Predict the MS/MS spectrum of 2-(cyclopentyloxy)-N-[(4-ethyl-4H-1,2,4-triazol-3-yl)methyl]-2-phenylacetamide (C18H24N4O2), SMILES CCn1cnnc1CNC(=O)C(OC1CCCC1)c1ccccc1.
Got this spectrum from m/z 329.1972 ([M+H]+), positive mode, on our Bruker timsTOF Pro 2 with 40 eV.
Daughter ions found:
msms = [(79.054,17),(91.055,41),(98.072,46),(107.049,27),(110.072,100),(118.066,73),(127.098,40),(146.061,10),(186.104,20),(187.100,28),(215.130,59),(243.125,75)]
Ion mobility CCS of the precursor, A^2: 184.3
